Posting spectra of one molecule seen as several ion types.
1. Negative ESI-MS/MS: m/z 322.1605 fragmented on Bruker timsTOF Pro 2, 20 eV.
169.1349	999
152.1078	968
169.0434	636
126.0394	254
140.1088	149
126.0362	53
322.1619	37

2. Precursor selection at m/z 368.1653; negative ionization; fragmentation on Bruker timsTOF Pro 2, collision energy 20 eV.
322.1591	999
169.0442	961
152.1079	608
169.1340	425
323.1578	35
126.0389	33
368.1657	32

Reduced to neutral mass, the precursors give 323.1678 from 322.1605 as [M-H]-, 323.1671 from 368.1653 as [M+HCOO]-.
1. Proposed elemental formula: C16H25N3O2S
2. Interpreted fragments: from the [M+HCOO]- precursor, 322.1591 C16H24N3O2S-, 169.1340 C9H17N2O-, 169.0442 C7H9N2OS-, 152.1079 C9H14NO-, 126.0389 C6H8NS-
3. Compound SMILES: Cc1ccc(CNC(=O)NCCC(=O)NC2CCCCC2)s1
